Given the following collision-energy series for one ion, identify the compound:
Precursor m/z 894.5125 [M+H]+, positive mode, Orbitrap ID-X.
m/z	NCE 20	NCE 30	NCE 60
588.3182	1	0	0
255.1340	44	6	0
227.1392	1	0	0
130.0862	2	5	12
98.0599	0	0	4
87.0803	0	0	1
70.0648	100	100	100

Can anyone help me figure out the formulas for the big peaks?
255.1340 C12H19N2O4+, 130.0862 C6H12NO2+, 70.0648 C4H8N+
Composition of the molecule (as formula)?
C50H67N7O8
SMILES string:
COC(=O)NC(C(=O)N1CCCC1C(=O)Nc1ccc(C2CCC(c3ccc(NC(=O)C4CCCN4C(=O)C(NC(=O)OC)C(C)C)cc3)N2c2ccc(C(C)(C)C)cc2)cc1)C(C)C
Common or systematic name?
Ombitasvir
